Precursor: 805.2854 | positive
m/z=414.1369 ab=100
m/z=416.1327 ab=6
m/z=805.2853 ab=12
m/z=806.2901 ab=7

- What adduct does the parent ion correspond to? [2M+Na]+
- Which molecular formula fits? C21H21N5OS
- Key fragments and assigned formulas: 414.1369 C21H21N5NaOS+
- Determine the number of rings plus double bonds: 14
- Instrument: Bruker timsTOF Pro 2
- CE: 20 eV
- Collision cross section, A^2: 270.7
